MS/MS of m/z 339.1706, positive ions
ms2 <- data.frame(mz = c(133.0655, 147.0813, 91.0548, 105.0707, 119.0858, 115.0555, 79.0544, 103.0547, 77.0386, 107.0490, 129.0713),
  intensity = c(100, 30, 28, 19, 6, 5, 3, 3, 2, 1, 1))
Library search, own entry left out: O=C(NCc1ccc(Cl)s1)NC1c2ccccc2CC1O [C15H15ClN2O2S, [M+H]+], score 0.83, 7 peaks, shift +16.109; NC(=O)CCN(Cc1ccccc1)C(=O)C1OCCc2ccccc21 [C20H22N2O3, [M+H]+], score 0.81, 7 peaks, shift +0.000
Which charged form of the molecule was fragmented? [M+H]+
Formulas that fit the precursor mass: C20H22N2O3 (+0.8 ppm), C13H22N8OS (-1.2 ppm), C12H23F5N2O3 (+1.3 ppm); 45 CHNOPSFCl formulas within 10 ppm
Molecular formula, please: C20H22N2O3
Composition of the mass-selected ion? C20H23N2O3+
Which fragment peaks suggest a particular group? 91.0548 = benzyl/tropylium
Top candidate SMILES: N(C(=O)NC(C)C1COc2ccccc21)C1c2ccccc2CC1O
MS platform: Bruker timsTOF Pro 2
CE: 40 eV
CCS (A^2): 175.8
